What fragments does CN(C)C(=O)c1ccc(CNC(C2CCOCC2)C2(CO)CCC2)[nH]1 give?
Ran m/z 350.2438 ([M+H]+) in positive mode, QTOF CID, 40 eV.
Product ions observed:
strong (>30%): 106.0288 [C6H4NO+] 151.0870 [C8H11N2O+]
medium (5-30%): 79.0537 [C6H7+] 81.0699 [C6H9+] 83.0494 [C5H7O+] 91.0544 [C7H7+] 93.0706 [C7H9+] 105.0699 [C8H9+] 108.0450 [C6H6NO+] 119.0859 [C9H11+] 121.1012 [C9H13+] 123.0917 [C7H11N2+] 200.1635 [C11H22NO2+]
weak (<5%): 80.0498 [C5H6N+] 107.0859 [C8H11+] 147.1185 [C11H15+]
Ion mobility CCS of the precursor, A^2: 185.8
